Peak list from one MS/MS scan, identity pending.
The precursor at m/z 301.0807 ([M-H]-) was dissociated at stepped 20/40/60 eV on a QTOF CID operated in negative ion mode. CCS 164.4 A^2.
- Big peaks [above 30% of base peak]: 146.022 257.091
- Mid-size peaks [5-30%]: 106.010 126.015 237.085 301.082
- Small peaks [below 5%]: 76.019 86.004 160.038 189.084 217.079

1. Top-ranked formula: C13H13F3N2O3
2. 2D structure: C(C(=O)O)C1CCCN1C(=O)c1ncccc1C(F)(F)F
